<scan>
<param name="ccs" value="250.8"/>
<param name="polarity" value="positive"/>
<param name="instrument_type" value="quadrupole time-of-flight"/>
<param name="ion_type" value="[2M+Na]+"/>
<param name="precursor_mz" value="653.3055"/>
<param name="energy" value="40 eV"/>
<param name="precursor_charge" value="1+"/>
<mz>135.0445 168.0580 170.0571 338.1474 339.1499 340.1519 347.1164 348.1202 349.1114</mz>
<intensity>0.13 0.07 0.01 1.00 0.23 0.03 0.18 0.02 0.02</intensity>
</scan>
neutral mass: 315.1583
formula: C17H21N3O3
smiles: O1CCCOc2ccc(C(C)NC(=O)c3cnn(C)c3C)cc21
name: N-[1-(3,4-dihydro-2H-1,5-benzodioxepin-7-yl)ethyl]-1,5-dimethyl-1H-pyrazole-4-carboxamide
